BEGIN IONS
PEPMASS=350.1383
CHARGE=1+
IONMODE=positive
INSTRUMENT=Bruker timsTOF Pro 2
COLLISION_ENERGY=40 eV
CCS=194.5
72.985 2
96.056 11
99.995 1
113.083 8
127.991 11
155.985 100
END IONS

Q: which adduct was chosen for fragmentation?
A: [M+H]+
Q: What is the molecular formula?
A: C16H20ClN5O2
Q: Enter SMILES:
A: Cn1cnc(CNC(=O)c2cnc(OC3CCCCC3)c(Cl)c2)n1
